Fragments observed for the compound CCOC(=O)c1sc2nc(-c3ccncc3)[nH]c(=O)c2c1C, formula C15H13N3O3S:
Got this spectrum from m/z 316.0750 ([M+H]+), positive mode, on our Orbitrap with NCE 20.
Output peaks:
{216.065, 2} {288.044, 16}[C13H10N3O3S+] {316.075, 100}[C15H14N3O3S+]
